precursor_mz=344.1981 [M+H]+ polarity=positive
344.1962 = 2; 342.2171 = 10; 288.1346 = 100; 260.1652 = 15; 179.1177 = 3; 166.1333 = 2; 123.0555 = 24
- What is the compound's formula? C19H25N3O3
- Functional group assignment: amide; benzene ring; pyrazole
- Report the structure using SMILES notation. CCc1c(C(=O)NCCc2ccc3c(c2)OCO3)cnn1C(C)(C)C
- Instrument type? Bruker timsTOF Pro 2
- Which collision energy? 20 eV
- CCS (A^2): 184.8
